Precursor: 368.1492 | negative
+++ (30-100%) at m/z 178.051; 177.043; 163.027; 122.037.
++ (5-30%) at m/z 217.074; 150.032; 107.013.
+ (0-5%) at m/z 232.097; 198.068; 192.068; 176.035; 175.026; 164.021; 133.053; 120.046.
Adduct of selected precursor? [M-H]-
Molecule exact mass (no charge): 369.1576
Elemental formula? C21H23NO5
Assign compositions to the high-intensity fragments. 177.043 C9H7NO3-, 163.027 C8H5NO3-, 122.037 C7H6O2-
Compound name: 1-[4-(benzyloxy)-3-methoxybenzoyl]piperidine-3-carboxylic acid
2D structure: COc1cc(C(=O)N2CCCC(C(=O)O)C2)ccc1OCc1ccccc1
Instrument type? Bruker timsTOF Pro 2
Energy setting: 60 eV
Collision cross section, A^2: 198.5
